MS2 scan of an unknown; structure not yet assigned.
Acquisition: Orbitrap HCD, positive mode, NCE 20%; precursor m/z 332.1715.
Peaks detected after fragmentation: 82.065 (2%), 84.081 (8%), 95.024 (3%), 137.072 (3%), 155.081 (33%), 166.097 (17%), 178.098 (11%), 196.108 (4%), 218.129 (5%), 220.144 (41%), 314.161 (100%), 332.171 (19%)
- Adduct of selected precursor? [M+H]+
- In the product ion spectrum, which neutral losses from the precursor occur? H2O (water) to 314.161
- Proposed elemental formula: C16H21N5O3
- Which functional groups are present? carboxylic acid; amide; piperidine; pyrazole
- Propose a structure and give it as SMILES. CCCc1cc(C(=O)N2CCC(n3cc(C(=O)O)cn3)CC2)n[nH]1
